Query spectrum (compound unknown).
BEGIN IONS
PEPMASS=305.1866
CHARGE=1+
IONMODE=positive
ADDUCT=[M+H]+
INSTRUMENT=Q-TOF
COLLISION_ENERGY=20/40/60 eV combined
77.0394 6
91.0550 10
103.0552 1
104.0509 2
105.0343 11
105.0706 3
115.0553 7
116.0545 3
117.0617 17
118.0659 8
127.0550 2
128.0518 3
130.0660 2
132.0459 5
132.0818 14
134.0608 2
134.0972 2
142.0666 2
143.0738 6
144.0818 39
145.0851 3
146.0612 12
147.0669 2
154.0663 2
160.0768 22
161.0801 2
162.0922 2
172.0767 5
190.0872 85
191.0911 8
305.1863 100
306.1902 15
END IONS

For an [M+H]+ ion, the uncharged species has mass 305.1866 - 1.0073 = 304.1793 Da.
Formula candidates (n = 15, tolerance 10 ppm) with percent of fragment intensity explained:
C17H24N2O3 +2.1 ppm, 80%
C12H25ClN6O +4.9 ppm, 30%
C15H21FN6 -6.1 ppm, 34%
C10H21FN8O2 +7.1 ppm, 43%
In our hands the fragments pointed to C17H24N2O3: +2.1 ppm, RDBE 7.
Candidate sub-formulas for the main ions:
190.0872 C11H12NO2+, loss of C6H13NO
160.0768 C10H10NO+, loss of C7H15NO2
146.0612 C9H8NO+, loss of C8H17NO2
144.0818 C10H10N+, loss of C7H15NO3
132.0818 C9H10N+, loss of C8H15NO3
115.0553 C9H7+, loss of C8H18N2O3
105.0343 C7H5O+, loss of C10H20N2O2; benzoyl
Candidate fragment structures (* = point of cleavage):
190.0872 *C(=O)c1ccccc1N1CCOCC1
160.0768 *c1ccccc1N1CCOCC1
146.0612 *CCNC(=O)c1ccccc1*
105.0343 *C(=O)c1ccccc1*
Assigned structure O=C(NCCC1CCCO1)c1ccccc1N1CCOCC1; molecular formula C17H24N2O3.
